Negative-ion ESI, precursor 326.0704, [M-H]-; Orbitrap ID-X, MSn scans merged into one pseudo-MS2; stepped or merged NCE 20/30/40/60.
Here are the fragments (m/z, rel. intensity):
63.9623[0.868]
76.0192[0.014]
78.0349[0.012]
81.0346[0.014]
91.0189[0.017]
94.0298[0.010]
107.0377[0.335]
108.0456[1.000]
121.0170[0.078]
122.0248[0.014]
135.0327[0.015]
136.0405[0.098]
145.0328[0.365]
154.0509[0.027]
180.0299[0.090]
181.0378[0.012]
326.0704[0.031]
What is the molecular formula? C14H17NO6S. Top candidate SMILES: COc1cc(C(=O)O)cc(NS(=O)(=O)C2=CCCCC2)c1O.
